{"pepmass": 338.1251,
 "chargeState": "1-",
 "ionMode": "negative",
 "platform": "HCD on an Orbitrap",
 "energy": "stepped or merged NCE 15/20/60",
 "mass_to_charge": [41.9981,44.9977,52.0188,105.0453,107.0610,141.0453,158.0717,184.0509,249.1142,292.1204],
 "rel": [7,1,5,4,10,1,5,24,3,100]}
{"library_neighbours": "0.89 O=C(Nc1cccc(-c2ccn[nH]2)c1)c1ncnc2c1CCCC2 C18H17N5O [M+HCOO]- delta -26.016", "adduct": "[M+HCOO]-", "neutral_mass": "293.1277", "candidate_formulas": "C11H15F4N5 (+1.8 ppm), C12H20FNO6 (-1.9 ppm), C16H15N5O (-2.6 ppm), C13H24FNOS2 (-4.9 ppm); 12 CHNOPSFCl formulas within 5 ppm", "formula": "C16H15N5O", "fragments": "292.1204 C16H14N5O-; 184.0509 C10H6N3O-; 107.0610 C6H7N2-", "neutral_losses": "CH2O2 (formic acid from the adduct) to 292.1204", "smiles": "O=C(Nc1cccc(-c2ccn[nH]2)c1)c1n[nH]c2c1CCC2"}
